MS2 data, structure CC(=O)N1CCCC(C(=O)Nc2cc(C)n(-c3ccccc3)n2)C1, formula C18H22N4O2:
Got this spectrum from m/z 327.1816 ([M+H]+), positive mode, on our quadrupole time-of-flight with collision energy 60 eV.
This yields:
strong (>30%): 84.082 [C5H10N+] 112.076 [C6H10NO+] 174.103 [C10H12N3+]
medium (5-30%): 94.066 [C6H8N+] 117.058 118.066 130.066 132.076 133.077 142.053 [C9H6N2+] 157.077 [C10H9N2+]
weak (<5%): 77.040 [C6H5+] 106.066 [C7H8N+] 126.092 [C7H12NO+] 184.087 [C11H10N3+] 224.119 [C14H14N3+] 267.161 [C16H19N4+]
CCS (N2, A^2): 179.6
